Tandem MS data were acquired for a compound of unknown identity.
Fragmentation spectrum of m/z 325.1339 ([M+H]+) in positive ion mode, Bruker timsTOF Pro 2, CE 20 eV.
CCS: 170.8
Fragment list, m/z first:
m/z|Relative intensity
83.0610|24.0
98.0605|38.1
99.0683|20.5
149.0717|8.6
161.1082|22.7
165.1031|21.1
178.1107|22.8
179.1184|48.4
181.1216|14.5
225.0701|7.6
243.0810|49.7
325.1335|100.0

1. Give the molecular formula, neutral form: C14H20N4O3S
2. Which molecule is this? 1-(1-cyanocyclopropyl)-N-[(2R,3S)-2-(1-methyl-1H-pyrazol-4-yl)oxan-3-yl]methanesulfonamide
3. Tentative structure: Cn1cc(C2OCCCC2NS(=O)(=O)CC2(C#N)CC2)cn1
